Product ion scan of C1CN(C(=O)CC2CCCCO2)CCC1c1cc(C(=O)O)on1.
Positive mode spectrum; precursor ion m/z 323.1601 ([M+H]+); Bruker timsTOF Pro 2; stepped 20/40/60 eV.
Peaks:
> 79.055 43
> 81.071 59
> 82.066 26
> 85.029 24
> 85.066 197
> 94.066 41
> 95.072 32
> 106.066 22
> 122.060 28
> 127.076 80
> 151.087 130
> 180.066 38
> 195.077 43
> 197.093 1000
> 223.072 31
> 323.161 958
Ion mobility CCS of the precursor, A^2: 178.8
